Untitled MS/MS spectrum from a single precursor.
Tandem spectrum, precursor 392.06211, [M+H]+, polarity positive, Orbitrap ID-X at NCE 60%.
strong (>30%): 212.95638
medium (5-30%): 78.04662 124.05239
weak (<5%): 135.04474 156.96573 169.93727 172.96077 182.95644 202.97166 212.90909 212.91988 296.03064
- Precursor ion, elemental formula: C17H19BrN3O3+
- Assigned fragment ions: 212.95638 C8H6BrO2+, 169.93727 C6H3BrO+, 78.04662 C6H6+
- Formula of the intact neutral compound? C17H18BrN3O3
- Compute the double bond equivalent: 10
- Compound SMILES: COc1ccc(Br)c(C(=O)N2CCCC(Oc3ccncn3)C2)c1
